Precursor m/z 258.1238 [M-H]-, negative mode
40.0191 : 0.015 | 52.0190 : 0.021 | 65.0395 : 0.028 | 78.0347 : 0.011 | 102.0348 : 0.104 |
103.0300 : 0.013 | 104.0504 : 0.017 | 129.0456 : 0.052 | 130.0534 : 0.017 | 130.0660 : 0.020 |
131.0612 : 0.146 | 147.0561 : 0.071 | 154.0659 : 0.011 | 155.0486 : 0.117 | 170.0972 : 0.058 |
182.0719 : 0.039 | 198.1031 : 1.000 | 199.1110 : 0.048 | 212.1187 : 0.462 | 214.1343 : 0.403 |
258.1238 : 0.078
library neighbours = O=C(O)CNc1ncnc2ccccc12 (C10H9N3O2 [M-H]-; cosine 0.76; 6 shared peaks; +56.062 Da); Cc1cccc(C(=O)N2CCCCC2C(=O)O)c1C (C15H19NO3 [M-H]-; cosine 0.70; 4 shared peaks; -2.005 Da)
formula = C14H17N3O2
smiles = CC(C)(C)c1cc(C(=O)O)nn1Cc1cccnc1
instrument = Orbitrap ID-X, MSn scans merged into one pseudo-MS2
collision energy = stepped or merged NCE 15/20/30/40/60
